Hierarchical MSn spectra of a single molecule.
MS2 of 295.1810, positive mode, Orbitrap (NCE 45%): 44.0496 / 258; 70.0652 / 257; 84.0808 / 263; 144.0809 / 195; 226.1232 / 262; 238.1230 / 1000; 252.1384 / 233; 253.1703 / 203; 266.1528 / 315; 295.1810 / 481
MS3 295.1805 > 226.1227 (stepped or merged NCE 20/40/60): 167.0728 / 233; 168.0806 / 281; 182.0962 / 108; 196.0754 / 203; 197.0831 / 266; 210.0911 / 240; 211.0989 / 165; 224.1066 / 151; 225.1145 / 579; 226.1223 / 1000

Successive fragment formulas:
C19H23N2O+ -(C4H7N)-> C15H16NO+
- Ionized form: [M+H]+
- What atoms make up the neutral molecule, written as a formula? C19H22N2O
- Resolved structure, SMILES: CCC12CCCN3CCc4c(n(c5ccccc45)C(=O)C1)C32
- Assigned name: eburnamonine
- Which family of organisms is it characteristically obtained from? Apocynaceae
